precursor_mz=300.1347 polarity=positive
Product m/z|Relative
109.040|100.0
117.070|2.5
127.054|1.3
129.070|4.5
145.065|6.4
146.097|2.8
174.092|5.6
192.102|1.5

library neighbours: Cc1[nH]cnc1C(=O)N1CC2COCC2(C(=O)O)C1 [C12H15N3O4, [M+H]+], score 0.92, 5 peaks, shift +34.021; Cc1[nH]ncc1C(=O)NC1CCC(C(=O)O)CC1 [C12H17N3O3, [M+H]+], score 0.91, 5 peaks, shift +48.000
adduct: [M+H]+
formula: C16H17N3O3
precursor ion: C16H18N3O3+
fragments: 174.092 C11H12NO+, 145.065 C10H9O+, 129.070 C10H9+, 109.040 C5H5N2O+
smiles: Cc1cc(C(=O)N2CC(C(=O)O)C(c3ccccc3)C2)n[nH]1
instrument: Bruker timsTOF Pro 2
collision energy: 40 eV
ccs: 170.8
